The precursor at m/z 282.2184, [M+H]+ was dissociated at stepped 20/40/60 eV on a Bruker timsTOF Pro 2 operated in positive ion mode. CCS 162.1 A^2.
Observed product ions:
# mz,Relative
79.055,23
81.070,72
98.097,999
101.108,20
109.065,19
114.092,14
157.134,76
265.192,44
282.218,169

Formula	C15H27N3O2
Groups	amide, primary amine
Smiles	CCC(=O)N1CCCN(C(=O)C2(N)CCCCC2)CC1
